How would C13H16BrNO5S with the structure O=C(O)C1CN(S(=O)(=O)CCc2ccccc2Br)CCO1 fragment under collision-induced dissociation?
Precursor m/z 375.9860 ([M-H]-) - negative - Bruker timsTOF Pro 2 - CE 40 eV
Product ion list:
75.987(0.20) 105.997(0.18) 130.051(1.00) 150.023(0.27)
Collision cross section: 170.4
